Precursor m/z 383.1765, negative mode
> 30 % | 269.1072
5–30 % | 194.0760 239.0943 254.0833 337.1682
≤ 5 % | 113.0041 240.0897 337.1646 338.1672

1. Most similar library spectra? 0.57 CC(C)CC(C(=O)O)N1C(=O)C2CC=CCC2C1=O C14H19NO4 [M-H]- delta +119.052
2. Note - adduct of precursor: [M+HCOO]-
3. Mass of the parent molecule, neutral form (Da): 338.1776
4. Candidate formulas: C16H26N4O2S (+1.9 ppm), C21H23FN2O (-3.4 ppm), C12H22N10S (+9.9 ppm); 37 CHNOPSFCl formulas within 10 ppm
5. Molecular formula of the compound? C16H26N4O2S
6. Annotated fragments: 337.1682 C16H25N4O2S-, 269.1072 C11H17N4O2S-, 194.0760 C9H12N3S-
7. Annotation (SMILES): S(C)c1nnc(CCCNC(=O)C2(C)COC2)n1C1CCCC1
8. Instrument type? Bruker timsTOF Pro 2
9. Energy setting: 40 eV
10. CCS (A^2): 191.8
